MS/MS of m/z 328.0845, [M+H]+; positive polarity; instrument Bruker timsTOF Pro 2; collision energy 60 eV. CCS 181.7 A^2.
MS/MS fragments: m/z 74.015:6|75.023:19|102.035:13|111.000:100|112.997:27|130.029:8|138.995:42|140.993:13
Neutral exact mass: 327.0775. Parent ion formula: C17H15ClN3O2+. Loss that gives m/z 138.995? C10H11N3O. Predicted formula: C17H14ClN3O2. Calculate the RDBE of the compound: 12. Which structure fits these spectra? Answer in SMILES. c1(C(=O)NCCNC(=O)c2cccc(C#N)c2)ccccc1Cl. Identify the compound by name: N-{2-[(2-chlorophenyl)formamido]ethyl}-3-cyanobenzamide.
